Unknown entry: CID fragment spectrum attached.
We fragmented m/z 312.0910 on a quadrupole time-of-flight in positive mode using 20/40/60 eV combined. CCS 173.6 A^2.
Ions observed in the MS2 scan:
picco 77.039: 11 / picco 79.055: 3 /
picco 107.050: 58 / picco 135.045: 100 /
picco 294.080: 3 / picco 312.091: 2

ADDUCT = [M+H]+
NEUTRAL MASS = 311.0827
FRAGMENTS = 294.080 C14H16NO4S+, 135.045 C8H7O2+, 107.050 C7H7O+, 77.039 C6H5+
DIAGNOSTIC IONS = 77.039 = phenyl
FORMULA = C14H17NO5S
RDBE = 7
SMILES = CN(Cc1ccc(C(=O)O)cc1)C(=O)C1CCCS1(=O)=O
